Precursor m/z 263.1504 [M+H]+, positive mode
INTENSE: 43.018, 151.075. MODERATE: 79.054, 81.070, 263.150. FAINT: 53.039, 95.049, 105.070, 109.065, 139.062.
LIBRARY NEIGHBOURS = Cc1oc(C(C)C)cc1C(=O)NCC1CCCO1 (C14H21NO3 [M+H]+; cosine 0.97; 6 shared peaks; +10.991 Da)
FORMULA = C13H18N4O2
FRAGMENTS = 151.075 C9H11O2+, 139.062 C5H7N4O+, 81.070 C6H9+, 79.054 C6H7+, 43.018 C2H3O+
GROUPS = amide, furan
SMILES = Cc1oc(C(C)C)cc1C(=O)N(C)Cc1ncn[nH]1
INSTRUMENT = Orbitrap ID-X, MSn scans merged into one pseudo-MS2
COLLISION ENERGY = merged NCE 20/30/40/60
